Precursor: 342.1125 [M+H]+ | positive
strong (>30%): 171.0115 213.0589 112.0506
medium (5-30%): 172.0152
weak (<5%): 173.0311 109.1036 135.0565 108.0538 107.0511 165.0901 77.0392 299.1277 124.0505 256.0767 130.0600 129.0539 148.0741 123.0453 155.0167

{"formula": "C14H19N3O5S", "diagnostic_ions": "77.0392 = phenyl", "smiles": "Cc1cc(S(=O)(=O)NCCc2nc(=O)o[nH]2)ccc1OC(C)C", "instrument": "Bruker timsTOF Pro 2", "collision_energy": "20 eV", "ccs": "200.2"}
